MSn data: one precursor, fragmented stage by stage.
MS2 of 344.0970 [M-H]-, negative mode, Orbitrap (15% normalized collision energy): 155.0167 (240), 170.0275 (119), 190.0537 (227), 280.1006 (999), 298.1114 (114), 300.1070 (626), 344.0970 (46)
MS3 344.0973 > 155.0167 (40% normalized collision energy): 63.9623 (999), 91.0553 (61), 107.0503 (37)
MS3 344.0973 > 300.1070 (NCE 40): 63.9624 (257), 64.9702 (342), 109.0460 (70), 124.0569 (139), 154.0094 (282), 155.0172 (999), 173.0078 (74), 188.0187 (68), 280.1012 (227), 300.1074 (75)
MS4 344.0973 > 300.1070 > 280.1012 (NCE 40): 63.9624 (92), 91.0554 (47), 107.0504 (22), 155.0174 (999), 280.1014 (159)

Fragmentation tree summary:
C15H19FNO5S- -(C8H12FNO3)-> C7H7O2S-
C15H19FNO5S- -(CO2)-> C14H19FNO3S- -(FH)-> C14H18NO3S-
{"formula": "C15H20FNO5S", "smiles": "O1CCC(CNS(=O)(=O)c2cc(C)cc(C(=O)O)c2F)C(C)C1"}
